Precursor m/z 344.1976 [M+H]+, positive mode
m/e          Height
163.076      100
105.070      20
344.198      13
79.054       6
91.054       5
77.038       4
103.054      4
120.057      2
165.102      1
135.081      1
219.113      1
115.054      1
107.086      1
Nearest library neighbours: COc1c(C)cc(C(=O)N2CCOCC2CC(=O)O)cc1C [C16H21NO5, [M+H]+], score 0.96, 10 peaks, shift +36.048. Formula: C19H25N3O3. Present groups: amide; methoxy; benzene ring. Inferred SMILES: COc1c(C)cc(C(=O)NC2CCC(Cc3nnc(C)o3)C2)cc1C. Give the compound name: 4-methoxy-3,5-dimethyl-N-[(1S,3R)-3-[(5-methyl-1,3,4-oxadiazol-2-yl)methyl]cyclopentyl]benzamide. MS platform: Bruker timsTOF Pro 2. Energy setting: 20/40/60 eV combined. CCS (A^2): 184.3.
